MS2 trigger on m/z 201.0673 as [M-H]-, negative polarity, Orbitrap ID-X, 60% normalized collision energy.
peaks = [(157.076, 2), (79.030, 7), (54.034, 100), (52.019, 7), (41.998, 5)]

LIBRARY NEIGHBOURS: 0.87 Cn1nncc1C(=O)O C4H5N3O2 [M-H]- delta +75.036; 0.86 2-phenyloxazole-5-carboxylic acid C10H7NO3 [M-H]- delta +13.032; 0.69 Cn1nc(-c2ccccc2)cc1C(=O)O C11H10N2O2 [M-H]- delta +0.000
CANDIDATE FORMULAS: C11H10N2O2 (+1.7 ppm), C6H13F3N2S (-2.9 ppm), C8H11FN2O3 (-3.9 ppm); 4 CHNOPSFCl formulas within 5 ppm
FORMULA: C11H10N2O2
SMILES: Cc1c(-c2ccccc2)n[nH]c1C(=O)O
